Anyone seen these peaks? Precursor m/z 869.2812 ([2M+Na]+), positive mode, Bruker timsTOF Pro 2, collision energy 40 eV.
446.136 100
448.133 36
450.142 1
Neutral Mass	423.1462
Formula	C22H22ClN5O2
Rdbe	14
